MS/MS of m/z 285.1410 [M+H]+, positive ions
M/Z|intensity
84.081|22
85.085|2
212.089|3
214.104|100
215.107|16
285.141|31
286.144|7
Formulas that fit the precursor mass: C14H18F2N2O2 (+0.3 ppm), C20H16N2 (+8.4 ppm), C10H14F2N8 (+9.8 ppm); 25 CHNOPSFCl formulas within 10 ppm. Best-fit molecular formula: C14H18F2N2O2. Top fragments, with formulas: 214.104 C11H14F2NO+; 84.081 C5H10N+. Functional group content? amide, primary amine, benzene ring, piperidine, aryl fluoride. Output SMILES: CC(N)C(=O)N1CCC(Oc2ccc(F)cc2F)CC1. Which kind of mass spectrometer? Bruker timsTOF Pro 2. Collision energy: 20/40/60 eV combined. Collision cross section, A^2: 163.5.
